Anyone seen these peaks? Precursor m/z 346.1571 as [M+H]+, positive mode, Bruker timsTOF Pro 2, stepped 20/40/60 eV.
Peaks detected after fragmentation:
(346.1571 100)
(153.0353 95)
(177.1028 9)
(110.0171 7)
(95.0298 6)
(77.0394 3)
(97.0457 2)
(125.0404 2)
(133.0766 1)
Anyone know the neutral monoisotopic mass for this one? 345.1489. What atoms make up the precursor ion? C18H21FN3O3+. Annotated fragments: 153.0353 C8H6FO2+, 95.0298 C6H4F+. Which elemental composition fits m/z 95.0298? C6H4F+. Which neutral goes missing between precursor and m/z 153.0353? C10H15N3O. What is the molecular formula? C18H20FN3O3. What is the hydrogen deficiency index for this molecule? 10. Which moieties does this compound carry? amide, methoxy, aniline nitrogen, benzene ring, pyridine, morpholine, aryl fluoride. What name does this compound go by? 2-fluoro-4-methoxy-N-{[6-(morpholin-4-yl)pyridin-2-yl]methyl}benzamide. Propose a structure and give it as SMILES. COc1ccc(C(=O)NCc2cccc(N3CCOCC3)n2)c(F)c1.
